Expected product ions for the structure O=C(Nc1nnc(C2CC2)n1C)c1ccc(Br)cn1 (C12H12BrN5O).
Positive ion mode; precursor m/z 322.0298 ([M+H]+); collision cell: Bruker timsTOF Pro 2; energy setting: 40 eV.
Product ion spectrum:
mz: 322.0311; 183.9399; 165.0775; 157.9601; 155.9446; 140.0823; 83.0244
Relative intensity: 3; 5; 100; 15; 26; 2; 3
ion: C12H13BrN5O+; C6H3BrNO+; C7H9N4O+; C5H5BrN+; C5H3BrN+; -; -
